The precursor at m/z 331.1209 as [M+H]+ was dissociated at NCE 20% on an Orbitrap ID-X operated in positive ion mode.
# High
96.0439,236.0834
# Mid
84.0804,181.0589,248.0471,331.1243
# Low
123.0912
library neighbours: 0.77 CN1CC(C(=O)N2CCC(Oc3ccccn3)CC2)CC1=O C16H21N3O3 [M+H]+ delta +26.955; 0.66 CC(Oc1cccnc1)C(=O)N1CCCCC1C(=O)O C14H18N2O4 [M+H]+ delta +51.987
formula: C18H19ClN2O2
fragments: 236.0834 C13H15ClNO+, 123.0912 C7H11N2+, 96.0439 C5H6NO+, 84.0804 C5H10N+
rdbe: 10
smiles: O=C(Cc1ccc(Cl)cc1)N1CCC(Oc2ccncc2)CC1
